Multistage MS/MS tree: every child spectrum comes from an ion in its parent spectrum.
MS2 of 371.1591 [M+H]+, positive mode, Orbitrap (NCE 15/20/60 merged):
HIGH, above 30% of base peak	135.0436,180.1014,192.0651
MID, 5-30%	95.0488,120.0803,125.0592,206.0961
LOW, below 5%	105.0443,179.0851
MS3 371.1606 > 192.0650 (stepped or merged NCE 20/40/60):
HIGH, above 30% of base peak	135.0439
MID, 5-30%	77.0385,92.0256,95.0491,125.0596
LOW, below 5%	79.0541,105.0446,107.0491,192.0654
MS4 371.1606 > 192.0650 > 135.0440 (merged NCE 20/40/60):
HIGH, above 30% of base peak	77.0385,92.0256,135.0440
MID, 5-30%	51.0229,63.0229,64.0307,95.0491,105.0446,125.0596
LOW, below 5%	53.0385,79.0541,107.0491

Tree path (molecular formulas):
C20H23N2O5+ -(C10H13NO2)-> C10H10NO3+ -(C2H3NO)-> C8H7O2+
Which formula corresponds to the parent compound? C20H22N2O5
Can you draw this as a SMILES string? COC(=O)C(Cc1ccccc1)NC(=O)CNC(=O)c1ccc(OC)cc1
